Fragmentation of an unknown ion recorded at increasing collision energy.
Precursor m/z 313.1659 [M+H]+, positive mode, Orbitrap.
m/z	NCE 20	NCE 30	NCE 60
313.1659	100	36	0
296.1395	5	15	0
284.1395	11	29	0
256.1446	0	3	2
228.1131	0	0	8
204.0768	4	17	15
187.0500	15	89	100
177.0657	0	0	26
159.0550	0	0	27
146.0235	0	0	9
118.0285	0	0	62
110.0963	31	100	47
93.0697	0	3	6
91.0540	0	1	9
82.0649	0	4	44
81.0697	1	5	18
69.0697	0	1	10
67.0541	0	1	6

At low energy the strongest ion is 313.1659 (C17H21N4O2+), but at high energy 187.0500 (C10H7N2O2+) outgrows it.
fragments: 296.1395 C17H18N3O2+, 284.1395 C16H18N3O2+, 204.0768 C10H10N3O2+, 187.0500 C10H7N2O2+, 159.0550 C9H7N2O+, 110.0963 C7H12N+, 82.0649 C5H8N+, 81.0697 C6H9+
formula: C17H20N4O2
smiles: Cc1nc2cc(C(=O)NC3CCNC34CCC4)ccc2c(=O)[nH]1
